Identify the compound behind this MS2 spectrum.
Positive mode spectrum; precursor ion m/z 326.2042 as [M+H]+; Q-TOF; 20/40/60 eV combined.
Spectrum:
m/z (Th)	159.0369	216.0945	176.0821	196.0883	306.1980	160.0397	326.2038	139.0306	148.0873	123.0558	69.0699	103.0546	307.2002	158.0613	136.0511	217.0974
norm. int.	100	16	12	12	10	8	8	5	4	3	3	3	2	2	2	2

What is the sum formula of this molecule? C17H25F2N3O. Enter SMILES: CCC1CCC(N(C(=O)c2cnn(C)c2C(F)F)C2CC2)CC1.
